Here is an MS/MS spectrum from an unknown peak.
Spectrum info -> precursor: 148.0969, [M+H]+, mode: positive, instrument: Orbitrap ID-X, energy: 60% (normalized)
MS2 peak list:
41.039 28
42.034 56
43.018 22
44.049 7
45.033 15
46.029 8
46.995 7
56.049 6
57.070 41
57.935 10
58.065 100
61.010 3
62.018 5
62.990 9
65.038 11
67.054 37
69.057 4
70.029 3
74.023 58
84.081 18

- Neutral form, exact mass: 147.0895
- Identify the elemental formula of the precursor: C6H14NO3+
- Which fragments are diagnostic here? 57.070 = butyl cation
- Identify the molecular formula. C6H13NO3
- What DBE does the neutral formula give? 1
- Biosynthetic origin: Amino acids and Peptides; Small peptides; Aminoacids
- Identified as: Hydroxyisoleucine
- SMILES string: CC(O)C(C)C(N)C(=O)O
- Main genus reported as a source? Trigonella
